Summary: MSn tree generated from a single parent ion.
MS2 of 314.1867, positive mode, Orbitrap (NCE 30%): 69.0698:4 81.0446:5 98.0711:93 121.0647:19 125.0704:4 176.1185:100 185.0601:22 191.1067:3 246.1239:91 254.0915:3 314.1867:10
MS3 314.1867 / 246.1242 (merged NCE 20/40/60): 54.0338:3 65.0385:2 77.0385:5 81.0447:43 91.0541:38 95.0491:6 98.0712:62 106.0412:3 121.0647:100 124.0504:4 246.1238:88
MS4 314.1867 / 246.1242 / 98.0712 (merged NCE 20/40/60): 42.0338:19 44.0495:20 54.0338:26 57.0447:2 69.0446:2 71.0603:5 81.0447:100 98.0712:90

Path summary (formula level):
C18H24N3O2+, minus C5H8 gives C13H16N3O2+, minus C9H8O2 gives C4H8N3+
1. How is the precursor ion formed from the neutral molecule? [M+H]+
2. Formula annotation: C18H23N3O2
3. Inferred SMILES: COc1cccc(CC(=O)Nc2cnn(C3CCCC3)c2C)c1
